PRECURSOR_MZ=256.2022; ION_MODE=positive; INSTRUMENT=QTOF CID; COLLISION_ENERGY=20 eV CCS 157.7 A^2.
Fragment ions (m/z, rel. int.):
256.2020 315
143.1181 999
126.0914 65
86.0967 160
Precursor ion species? [M+H]+. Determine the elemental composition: C13H25N3O2. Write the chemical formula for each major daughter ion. 143.1181 C7H15N2O+, 126.0914 C7H12NO+, 86.0967 C5H12N+. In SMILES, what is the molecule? NC(=O)CC1CCCN(C(=O)C(N)C(C)(C)C)C1.
